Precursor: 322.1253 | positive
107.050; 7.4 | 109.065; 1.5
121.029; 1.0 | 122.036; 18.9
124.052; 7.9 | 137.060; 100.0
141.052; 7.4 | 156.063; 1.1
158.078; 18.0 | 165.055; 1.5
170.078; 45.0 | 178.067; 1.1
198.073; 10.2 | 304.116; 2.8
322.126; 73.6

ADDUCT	[M+H]+
FORMULA	C17H17F2NO3
FRAGMENTS	198.073 C10H10F2NO+, 170.078 C9H10F2N+, 158.078 C8H10F2N+, 137.060 C8H9O2+, 122.036 C7H6O2+
SMILES	COc1ccccc1OCC(=O)NCCc1cc(F)cc(F)c1
INSTRUMENT	Bruker timsTOF Pro 2
COLLISION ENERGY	20 eV
CCS	170.8
